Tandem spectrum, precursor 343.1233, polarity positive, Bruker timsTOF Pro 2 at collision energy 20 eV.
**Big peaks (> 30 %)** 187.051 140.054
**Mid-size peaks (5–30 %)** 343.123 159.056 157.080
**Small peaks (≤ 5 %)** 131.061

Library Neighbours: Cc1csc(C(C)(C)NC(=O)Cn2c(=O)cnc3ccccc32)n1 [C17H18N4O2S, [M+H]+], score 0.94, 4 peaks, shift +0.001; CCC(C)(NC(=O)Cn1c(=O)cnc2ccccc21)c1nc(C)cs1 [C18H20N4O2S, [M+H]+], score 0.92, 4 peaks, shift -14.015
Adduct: [M+H]+
Neutral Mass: 342.1150
Candidate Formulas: C12H21F3N4S2 (+0.1 ppm), C17H18N4O2S (+2.9 ppm), C15H20FN2O4P (+4.5 ppm), C12H19ClN8S (+5.4 ppm), C10H21ClFN6O2P (+7.0 ppm); 80 CHNOPSFCl formulas within 10 ppm
Formula: C17H18N4O2S
Fragments: 187.051 C10H7N2O2+, 159.056 C9H7N2O+, 157.080 C7H13N2S+, 140.054 C7H10NS+
Rdbe: 11
Smiles: CC(CC)(NC(=O)Cn1c(=O)cnc2ccccc21)c1nccs1
